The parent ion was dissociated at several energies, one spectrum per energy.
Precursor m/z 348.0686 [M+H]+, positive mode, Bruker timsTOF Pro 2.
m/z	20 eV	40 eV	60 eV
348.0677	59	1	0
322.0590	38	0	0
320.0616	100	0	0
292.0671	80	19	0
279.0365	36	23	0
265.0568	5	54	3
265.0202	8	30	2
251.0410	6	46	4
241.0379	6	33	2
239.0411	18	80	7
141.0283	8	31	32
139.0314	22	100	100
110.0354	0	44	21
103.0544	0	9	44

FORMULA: C15H14ClN5OS
SMILES: Cc1cccc(Cc2cnc(NC(=O)c3n[nH]nc3C)s2)c1Cl
